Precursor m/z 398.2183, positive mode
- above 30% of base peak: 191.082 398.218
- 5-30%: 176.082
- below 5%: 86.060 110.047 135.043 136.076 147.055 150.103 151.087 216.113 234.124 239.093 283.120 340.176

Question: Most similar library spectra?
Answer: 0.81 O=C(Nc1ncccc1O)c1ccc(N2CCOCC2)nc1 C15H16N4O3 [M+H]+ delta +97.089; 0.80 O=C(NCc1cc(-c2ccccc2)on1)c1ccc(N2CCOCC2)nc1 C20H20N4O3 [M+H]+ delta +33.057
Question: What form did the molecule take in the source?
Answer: [M+H]+
Question: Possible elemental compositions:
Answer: C21H27N5O3 (-0.9 ppm), C17H31F3N3O2P (+1.1 ppm), C20H35Cl2F2N (-1.1 ppm); 27 CHNOPSFCl formulas within 5 ppm
Question: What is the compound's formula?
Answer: C21H27N5O3
Question: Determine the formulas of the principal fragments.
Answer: 340.176 C18H22N5O2+; 191.082 C10H11N2O2+; 176.082 C9H10N3O+; 151.087 C8H11N2O+; 86.060 C4H8NO+
Question: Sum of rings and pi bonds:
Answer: 11
Question: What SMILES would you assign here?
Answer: CC1CN(c2ccc(NC(=O)c3ccc(N4CCOCC4)nc3)cn2)CC(C)O1
Question: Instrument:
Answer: Orbitrap ID-X
Question: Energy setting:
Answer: NCE 15/20/45/60 merged
